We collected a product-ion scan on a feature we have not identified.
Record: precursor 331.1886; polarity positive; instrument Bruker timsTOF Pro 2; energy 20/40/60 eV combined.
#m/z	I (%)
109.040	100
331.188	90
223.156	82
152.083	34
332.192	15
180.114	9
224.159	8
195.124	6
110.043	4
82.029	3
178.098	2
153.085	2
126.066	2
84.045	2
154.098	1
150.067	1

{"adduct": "[M+H]+", "formula": "C16H22N6O2", "smiles": "Cc1cc(OCC)nc(N2CCN(C(=O)c3cn[nH]c3C)CC2)n1", "name": "4-ethoxy-6-methyl-2-[4-(5-methyl-1H-pyrazole-4-carbonyl)piperazin-1-yl]pyrimidine"}
